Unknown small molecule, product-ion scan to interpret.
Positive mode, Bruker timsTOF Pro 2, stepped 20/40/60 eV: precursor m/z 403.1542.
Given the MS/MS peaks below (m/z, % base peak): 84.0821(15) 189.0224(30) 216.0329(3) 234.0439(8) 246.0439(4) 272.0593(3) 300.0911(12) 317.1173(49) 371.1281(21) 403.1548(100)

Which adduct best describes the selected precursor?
[M+H]+
Uncharged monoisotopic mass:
402.1459
Report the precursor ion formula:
C20H24ClN4O3+
Q: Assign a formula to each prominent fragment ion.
371.1281 C19H20ClN4O2+, 317.1173 C16H18ClN4O+, 300.0911 C16H15ClN3O+, 246.0439 C12H9ClN3O+, 234.0439 C11H9ClN3O+, 189.0224 C10H6ClN2+, 84.0821 C5H10N+
Label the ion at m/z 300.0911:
C16H15ClN3O+
List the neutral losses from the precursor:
CH4O (methanol) to 371.1281
Structurally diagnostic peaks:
84.0821 = tetrahydropyridinium (piperidine type)
Provide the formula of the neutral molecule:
C20H23ClN4O3
RDBE:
11
Functional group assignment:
amide; methoxy; benzene ring; piperidine; pyrimidine; aryl chloride
Proposed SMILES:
COCCC(=O)N1CCC(NC(=O)c2ccnc(-c3ccc(Cl)cc3)n2)CC1
Name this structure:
2-(4-chlorophenyl)-N-[1-(3-methoxypropanoyl)piperidin-4-yl]pyrimidine-4-carboxamide
